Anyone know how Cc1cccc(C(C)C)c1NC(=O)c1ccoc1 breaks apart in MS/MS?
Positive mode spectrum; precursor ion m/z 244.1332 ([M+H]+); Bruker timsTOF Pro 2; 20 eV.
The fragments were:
30-100%: [202.087]
5-30%: [95.013 134.061 244.133]
